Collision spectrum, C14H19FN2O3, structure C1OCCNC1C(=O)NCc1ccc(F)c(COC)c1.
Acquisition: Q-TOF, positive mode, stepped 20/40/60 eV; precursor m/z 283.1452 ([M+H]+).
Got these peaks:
```
123.061 100
86.061 60
251.120 31
153.072 24
103.055 18
206.098 13
77.040 10
283.147 6
163.056 4
166.067 4
```
CCS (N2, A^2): 159.0
